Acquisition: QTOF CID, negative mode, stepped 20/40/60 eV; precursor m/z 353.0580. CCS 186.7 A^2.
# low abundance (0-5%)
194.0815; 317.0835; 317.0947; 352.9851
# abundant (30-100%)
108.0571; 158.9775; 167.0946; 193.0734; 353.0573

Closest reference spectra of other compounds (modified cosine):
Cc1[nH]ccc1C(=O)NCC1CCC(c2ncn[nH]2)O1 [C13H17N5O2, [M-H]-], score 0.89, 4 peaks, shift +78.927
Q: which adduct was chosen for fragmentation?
[M-H]-
Formula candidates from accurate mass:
C15H16Cl2N4O2 (+0.7 ppm), C18H14ClF3O2 (+5.2 ppm), C16H19ClN2OS2 (+7.2 ppm), C15H19N2O2PS2 (+7.7 ppm), C15H21Cl2FO2S (+8.3 ppm); 141 CHNOPSFCl formulas within 10 ppm
Give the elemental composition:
C15H16Cl2N4O2
Assigned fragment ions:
193.0734 C8H9N4O2-; 158.9775 C7H5Cl2-; 108.0571 C5H6N3-
Substructures:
amide; benzene ring; aryl chloride
Give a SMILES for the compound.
O=C(Cc1c(Cl)cccc1Cl)NCC1CCC(c2ncn[nH]2)O1
